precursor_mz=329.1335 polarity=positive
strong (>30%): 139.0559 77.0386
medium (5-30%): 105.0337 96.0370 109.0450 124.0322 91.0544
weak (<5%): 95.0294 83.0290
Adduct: [M+H]+
Formula: C15H21FN2O3S
Fragments: 139.0559 C8H8FO+; 109.0450 C7H6F+; 105.0337 C7H5O+; 96.0370 C6H5F+; 77.0386 C6H5+
Diagnostic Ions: 109.0450 = fluorobenzyl, 91.0544 = benzyl/tropylium, 77.0386 = phenyl
Smiles: COc1ccc(CN2CCC(S(=O)(=O)NC3CC3)C2)cc1F
Instrument: Bruker timsTOF Pro 2
Collision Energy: 60 eV
Ccs: 174.8
